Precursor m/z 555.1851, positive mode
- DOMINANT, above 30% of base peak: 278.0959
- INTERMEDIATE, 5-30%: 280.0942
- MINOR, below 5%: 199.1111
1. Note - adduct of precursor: [2M+H]+
2. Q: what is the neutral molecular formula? C13H15N3O2S
3. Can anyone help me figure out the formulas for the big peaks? 278.0959 C13H16N3O2S+
4. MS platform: Bruker timsTOF Pro 2
5. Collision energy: stepped 20/40/60 eV
6. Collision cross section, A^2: 218.8
